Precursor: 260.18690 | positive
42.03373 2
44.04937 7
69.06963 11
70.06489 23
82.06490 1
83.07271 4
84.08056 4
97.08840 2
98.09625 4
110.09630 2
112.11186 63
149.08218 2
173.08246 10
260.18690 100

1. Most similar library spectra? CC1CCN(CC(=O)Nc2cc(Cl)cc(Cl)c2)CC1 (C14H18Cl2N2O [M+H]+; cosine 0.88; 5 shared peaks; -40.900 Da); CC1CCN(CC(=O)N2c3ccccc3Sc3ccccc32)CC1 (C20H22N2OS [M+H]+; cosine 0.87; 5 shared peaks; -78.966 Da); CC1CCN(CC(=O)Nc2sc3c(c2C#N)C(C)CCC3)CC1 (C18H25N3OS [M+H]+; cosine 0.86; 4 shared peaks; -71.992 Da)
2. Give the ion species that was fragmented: [M+H]+
3. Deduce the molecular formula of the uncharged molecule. C14H21N5
4. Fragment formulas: 173.08246 C9H9N4+; 112.11186 C7H14N+; 70.06489 C4H8N+; 69.06963 C5H9+; 44.04937 C2H6N+
5. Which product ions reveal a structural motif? 84.08056 = tetrahydropyridinium (piperidine type)
6. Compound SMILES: CC1CCN(C)CC1N(C)c1ncnc2[nH]ccc12
7. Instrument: Orbitrap ID-X
8. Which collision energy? merged NCE 20/45/60
